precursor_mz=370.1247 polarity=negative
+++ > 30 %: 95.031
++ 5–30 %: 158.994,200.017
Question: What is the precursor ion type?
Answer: [M-H]-
Question: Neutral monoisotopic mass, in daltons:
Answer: 371.1315
Question: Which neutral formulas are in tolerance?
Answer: C16H22FN3O4S (+1.3 ppm), C17H18FN7S (-2.3 ppm), C19H18F5NO (+3.0 ppm); 92 CHNOPSFCl formulas within 10 ppm
Question: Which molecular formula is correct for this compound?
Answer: C16H22FN3O4S
Question: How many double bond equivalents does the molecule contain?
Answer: 7
Question: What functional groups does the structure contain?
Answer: amide; sulfonamide; benzene ring; pyrrolidine; aryl fluoride
Question: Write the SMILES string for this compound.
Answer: CCN(C)C(=O)CNC(=O)C1CCCN1S(=O)(=O)c1ccc(F)cc1
Question: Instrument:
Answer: Bruker timsTOF Pro 2
Question: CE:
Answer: 60 eV
Question: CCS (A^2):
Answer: 180.1
